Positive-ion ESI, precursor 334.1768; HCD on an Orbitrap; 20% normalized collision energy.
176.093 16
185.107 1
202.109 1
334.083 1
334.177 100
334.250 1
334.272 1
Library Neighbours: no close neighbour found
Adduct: [M+H]+
Neutral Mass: 333.1702
Formula: C18H19N7
Fragments: 176.093 C8H10N5+
Smiles: Cn1cnc2ncnc(N3CCN(Cc4ccc(C#N)cc4)CC3)c21
Name: 4-{[4-(7-methyl-7H-purin-6-yl)piperazin-1-yl]methyl}benzonitrile
